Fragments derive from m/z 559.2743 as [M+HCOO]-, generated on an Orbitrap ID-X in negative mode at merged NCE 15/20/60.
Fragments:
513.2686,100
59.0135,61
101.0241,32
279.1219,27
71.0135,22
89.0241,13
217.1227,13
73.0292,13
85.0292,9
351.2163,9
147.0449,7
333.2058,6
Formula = C26H42O10
Smiles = OCC1OC(OCCC2(C)CCC34OC3(C2)C(O)CC2C(C)(C(=O)O)CCCC24C)C(O)C(O)C1O
